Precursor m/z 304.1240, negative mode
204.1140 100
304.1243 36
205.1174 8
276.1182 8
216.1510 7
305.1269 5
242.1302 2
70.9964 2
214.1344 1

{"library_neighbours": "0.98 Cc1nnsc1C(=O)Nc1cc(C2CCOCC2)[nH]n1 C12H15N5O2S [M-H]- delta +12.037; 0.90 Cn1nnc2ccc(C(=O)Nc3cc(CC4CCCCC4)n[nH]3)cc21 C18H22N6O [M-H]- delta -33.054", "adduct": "[M-H]-", "formula": "C14H19N5OS", "smiles": "Cc1nnsc1C(=O)Nc1cc(CC2CCCCC2)n[nH]1", "instrument": "Bruker timsTOF Pro 2", "collision_energy": "20 eV", "ccs": "179.4"}
